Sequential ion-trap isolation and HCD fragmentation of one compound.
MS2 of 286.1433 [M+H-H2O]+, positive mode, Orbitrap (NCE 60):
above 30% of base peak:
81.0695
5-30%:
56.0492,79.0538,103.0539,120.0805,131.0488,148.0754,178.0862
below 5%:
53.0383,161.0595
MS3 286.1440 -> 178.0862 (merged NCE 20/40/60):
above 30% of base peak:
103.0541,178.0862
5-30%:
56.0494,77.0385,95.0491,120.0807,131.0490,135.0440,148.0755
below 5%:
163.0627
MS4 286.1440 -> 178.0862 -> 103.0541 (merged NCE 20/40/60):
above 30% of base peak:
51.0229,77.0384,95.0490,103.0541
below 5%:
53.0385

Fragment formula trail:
C17H20NO3+ -(C7H8O)-> C10H12NO2+ -(C2H5NO2)-> C8H7+
{"formula": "C17H21NO4", "smiles": "CC(O)(CNC(=O)C1CC=CCC1)c1ccc2c(c1)OCO2"}
